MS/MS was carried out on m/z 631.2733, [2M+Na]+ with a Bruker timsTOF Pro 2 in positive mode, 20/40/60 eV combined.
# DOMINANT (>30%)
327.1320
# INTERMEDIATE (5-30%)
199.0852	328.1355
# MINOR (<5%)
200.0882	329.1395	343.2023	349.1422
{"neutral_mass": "304.1423", "formula": "C16H20N2O4", "name": "2,2-dimethyl-3-{[3-(2-oxopyrrolidin-1-yl)phenyl]carbamoyl}propanoic acid", "smiles": "OC(=O)C(C)(C)CC(=O)Nc1cccc(N2CCCC2=O)c1"}
